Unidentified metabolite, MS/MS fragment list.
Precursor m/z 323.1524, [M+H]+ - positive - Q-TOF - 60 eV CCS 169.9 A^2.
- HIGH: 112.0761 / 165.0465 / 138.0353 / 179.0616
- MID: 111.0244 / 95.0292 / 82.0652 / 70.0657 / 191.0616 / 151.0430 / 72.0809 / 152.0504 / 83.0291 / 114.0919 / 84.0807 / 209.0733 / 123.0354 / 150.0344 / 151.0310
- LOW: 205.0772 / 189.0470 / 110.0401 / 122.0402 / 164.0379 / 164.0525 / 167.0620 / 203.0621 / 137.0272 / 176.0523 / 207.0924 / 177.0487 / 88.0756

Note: [M+H]+ assumed; M = 323.1524 - 1.0073 = 322.1451 Da.
Elemental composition C15H19FN4O3 (+3.1 ppm, RDBE 8), picked from 38 formulas within 10 ppm.
Main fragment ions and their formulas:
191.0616 C10H8FN2O+, loss of C5H12N2O2
179.0616 C9H8FN2O+, loss of C6H12N2O2
165.0465 C8H6FN2O+, loss of C7H14N2O2
138.0353 C7H5FNO+, loss of C8H15N3O2
114.0919 C6H12NO+, loss of C9H8FN3O2
112.0761 C6H10NO+, loss of C9H10FN3O2
82.0652 C5H8N+, loss of C10H12FN3O3
72.0809 C4H10N+, loss of C11H10FN3O3
70.0657 C4H8N+, loss of C11H12FN3O3
Explained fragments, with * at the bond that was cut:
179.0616 *CN(C*)c1nc2cc(F)ccc2o1
138.0353 *c1nc2cc(F)ccc2o1
114.0919 *CC1CN(C)CCO1
112.0761 *CC1CN(C)CCO1
Taken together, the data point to O1CCN(C)CC1CN(CC(N)=O)c1nc2cc(F)ccc2o1 (C15H19FN4O3).
